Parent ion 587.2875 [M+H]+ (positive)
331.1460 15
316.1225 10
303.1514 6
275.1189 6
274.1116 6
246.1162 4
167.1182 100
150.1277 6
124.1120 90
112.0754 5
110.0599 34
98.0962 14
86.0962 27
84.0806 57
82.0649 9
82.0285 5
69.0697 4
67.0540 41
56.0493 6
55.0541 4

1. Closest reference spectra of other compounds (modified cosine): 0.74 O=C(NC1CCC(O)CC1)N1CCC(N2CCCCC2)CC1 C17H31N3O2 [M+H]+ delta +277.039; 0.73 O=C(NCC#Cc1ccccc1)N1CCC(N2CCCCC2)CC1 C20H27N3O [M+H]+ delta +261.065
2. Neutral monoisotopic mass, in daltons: 586.2791
3. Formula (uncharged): C33H38N4O6
4. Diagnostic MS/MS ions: 84.0806 = tetrahydropyridinium (piperidine type)
5. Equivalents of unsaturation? 17
6. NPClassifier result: Alkaloids / Tryptophan alkaloids / Pyrroloquinoline alkaloids
7. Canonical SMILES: CCc1c2c(nc3ccc(OC(=O)N4CCC(N5CCCCC5)CC4)cc13)-c1cc3c(c(=O)n1C2)COC(=O)C3(O)CC
8. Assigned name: irinotecan
9. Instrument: Orbitrap ID-X
10. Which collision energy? 60% (normalized)
